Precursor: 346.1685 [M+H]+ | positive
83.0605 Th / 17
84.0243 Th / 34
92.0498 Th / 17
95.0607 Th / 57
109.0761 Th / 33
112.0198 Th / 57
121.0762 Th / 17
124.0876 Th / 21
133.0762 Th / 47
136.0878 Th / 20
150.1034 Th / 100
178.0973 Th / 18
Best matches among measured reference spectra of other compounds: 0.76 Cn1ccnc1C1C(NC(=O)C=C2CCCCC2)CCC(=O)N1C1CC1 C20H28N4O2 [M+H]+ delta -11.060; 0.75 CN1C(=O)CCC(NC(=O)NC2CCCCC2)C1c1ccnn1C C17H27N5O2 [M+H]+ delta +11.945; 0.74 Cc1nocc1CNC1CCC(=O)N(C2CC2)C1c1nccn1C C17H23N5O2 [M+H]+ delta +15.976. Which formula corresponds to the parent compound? C17H20FN5O2. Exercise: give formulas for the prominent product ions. 133.0762 C8H9N2+; 112.0198 C5H3FNO+; 109.0761 C6H9N2+; 95.0607 C5H7N2+; 84.0243 C4H3FN+. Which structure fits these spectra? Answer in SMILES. c1(C2C(NC(=O)c3cc(F)c[nH]3)CCC(=O)N2C2CC2)ccnn1C. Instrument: Bruker timsTOF Pro 2. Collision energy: 60 eV. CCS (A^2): 183.8.
